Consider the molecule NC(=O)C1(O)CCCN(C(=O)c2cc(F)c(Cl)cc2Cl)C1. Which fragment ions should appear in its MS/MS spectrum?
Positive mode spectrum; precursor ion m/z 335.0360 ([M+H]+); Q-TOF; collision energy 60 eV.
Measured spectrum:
107.977 / 26
126.975 / 32
127.983 / 88
142.946 / 94
144.985 / 24
162.952 / 1000
190.947 / 842
190.958 / 307
